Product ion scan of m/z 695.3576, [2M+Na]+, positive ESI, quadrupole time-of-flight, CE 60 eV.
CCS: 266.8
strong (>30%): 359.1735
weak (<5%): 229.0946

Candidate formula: C21H24N2O2. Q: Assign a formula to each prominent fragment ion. 359.1735 C21H24N2NaO2+. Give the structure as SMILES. C(=O)(CC(C)NC(=O)c1ccccc1)NC1CCCc2ccccc21.
